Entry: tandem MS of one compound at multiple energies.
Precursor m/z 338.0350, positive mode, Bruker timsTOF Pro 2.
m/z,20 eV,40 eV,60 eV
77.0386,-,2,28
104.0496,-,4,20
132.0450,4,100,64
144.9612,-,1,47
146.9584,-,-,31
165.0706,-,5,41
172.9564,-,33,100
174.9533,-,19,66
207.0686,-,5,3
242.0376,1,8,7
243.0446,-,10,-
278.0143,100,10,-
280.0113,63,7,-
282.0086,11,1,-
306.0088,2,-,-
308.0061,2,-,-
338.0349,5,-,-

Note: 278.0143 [C14H10Cl2NO+] is the top peak at low CE, replaced by 172.9564 [C7H3Cl2O+] once the energy is high.
Q: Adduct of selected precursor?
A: [M+H]+
Q: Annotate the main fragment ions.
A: 278.0143 C14H10Cl2NO+; 243.0446 C14H10ClNO+; 172.9564 C7H3Cl2O+; 144.9612 C6H3Cl2+; 132.0450 C8H6NO+; 104.0496 C7H6N+; 77.0386 C6H5+
Q: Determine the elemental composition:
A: C16H13Cl2NO3
Q: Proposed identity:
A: methyl 2-[3-(2,6-dichlorobenzamido)phenyl]acetate
Q: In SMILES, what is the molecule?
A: COC(=O)Cc1cccc(NC(=O)c2c(Cl)cccc2Cl)c1
